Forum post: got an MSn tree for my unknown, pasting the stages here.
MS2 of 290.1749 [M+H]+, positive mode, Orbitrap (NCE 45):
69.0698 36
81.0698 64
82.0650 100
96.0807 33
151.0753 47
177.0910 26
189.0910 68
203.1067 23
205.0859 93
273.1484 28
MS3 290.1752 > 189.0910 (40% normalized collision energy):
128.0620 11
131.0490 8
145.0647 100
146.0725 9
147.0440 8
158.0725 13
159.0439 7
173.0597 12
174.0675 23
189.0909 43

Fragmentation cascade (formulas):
C17H24NO3+ -(C5H11NO)-> C12H13O2+
Question: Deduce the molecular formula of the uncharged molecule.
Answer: C17H23NO3
Question: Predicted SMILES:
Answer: COc1cc2c(cc1OC)C(=O)C(CC1CCNCC1)C2
